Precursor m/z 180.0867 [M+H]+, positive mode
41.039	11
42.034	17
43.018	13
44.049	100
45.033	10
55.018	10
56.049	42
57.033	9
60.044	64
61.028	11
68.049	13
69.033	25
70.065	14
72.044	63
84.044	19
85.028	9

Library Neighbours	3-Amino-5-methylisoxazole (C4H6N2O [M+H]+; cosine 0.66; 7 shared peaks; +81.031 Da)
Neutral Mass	179.0794
Formula	C6H13NO5
Class	Organooxygen compounds / Carbohydrates and carbohydrate conjugates
Np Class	Carbohydrates > Aminosugars and aminoglycosides > Aminosugars
Smiles	NC1C(O)OC(CO)C(O)C1O
Name	2-Amino-2-Deoxy-D-Glucopyranose
Reported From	Escherichia coli
Instrument	Orbitrap ID-X
Collision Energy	60% (normalized)
